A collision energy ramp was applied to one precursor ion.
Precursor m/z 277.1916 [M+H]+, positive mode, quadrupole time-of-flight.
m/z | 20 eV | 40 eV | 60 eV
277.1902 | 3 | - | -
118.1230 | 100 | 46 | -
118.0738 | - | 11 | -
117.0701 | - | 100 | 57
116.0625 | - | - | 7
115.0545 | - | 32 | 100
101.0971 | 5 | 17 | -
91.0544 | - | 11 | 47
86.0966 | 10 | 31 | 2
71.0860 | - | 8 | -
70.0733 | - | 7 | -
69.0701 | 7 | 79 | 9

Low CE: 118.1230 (C6H16NO+) most intense. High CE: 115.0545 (C9H7+) most intense.
Write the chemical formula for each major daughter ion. 118.1230 C6H16NO+, 117.0701 C9H9+, 115.0545 C9H7+, 101.0971 C6H13O+, 91.0544 C7H7+, 86.0966 C5H12N+, 69.0701 C5H9+
Formula: C16H24N2O2
Deduced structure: COCC(NC(=O)NC1Cc2ccccc2C1)C(C)C
